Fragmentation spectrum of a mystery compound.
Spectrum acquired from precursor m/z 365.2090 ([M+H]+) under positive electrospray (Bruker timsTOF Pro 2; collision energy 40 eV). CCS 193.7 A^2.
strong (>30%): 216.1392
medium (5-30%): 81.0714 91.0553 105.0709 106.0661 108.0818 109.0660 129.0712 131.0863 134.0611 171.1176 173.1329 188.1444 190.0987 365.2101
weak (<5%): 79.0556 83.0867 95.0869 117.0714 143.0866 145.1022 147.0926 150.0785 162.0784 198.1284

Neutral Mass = 364.2012
Precursor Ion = C20H25N6O+
Fragments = 216.1392 C14H18NO+; 188.1444 C13H18N+; 108.0818 C7H10N+; 106.0661 C7H8N+; 91.0553 C7H7+
Diagnostic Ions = 91.0553 = benzyl/tropylium
Formula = C20H24N6O
Rdbe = 12
Groups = amide; aniline nitrogen; benzene ring; pyrazole; pyrimidine
Smiles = Cn1ncc2c(NCc3cccc(NC(=O)C4CCCCC4)c3)ncnc21
Name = N-{3-[({1-methyl-1H-pyrazolo[3,4-d]pyrimidin-4-yl}amino)methyl]phenyl}cyclohexanecarboxamide
